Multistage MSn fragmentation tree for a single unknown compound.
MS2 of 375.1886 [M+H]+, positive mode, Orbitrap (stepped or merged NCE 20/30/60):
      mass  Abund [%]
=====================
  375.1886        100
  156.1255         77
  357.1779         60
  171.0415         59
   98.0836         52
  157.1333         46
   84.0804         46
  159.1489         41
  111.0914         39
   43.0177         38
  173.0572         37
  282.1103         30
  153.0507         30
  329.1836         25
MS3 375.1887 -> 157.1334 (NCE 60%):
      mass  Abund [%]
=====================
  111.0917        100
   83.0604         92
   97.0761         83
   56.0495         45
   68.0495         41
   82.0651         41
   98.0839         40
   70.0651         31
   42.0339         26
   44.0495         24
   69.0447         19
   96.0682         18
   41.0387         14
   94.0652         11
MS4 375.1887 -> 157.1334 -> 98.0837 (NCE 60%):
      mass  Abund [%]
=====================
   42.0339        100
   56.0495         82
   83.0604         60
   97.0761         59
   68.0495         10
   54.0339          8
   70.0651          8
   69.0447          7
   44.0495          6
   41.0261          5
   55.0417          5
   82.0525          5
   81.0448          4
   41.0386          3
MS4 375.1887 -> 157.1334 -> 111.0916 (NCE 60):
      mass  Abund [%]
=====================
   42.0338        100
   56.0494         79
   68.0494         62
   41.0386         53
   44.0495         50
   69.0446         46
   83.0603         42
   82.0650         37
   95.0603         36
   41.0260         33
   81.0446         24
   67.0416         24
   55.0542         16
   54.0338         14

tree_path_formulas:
C18H26F3N2O3+ -(C10H9F3O2)-> C8H17N2O+ -(C3H7O)-> C5H10N2+
C18H26F3N2O3+ -(C10H9F3O2)-> C8H17N2O+ -(C2H6O)-> C6H11N2+
Q: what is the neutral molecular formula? C18H25F3N2O3. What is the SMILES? CC(O)CN1CCN(C(=O)C(C)(O)c2ccccc2C(F)(F)F)CC1C.
